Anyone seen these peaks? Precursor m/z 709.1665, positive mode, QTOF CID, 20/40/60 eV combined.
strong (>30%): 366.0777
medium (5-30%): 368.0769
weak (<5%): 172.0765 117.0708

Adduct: [2M+Na]+
Formula: C18H17NO4S
Fragments: 366.0777 C18H17NNaO4S+
Name: 4-[(3-methoxybenzenesulfonyl)methyl]-2-(4-methylphenyl)-1,3-oxazole
Smiles: c1oc(-c2ccc(C)cc2)nc1CS(=O)(=O)c1cccc(OC)c1
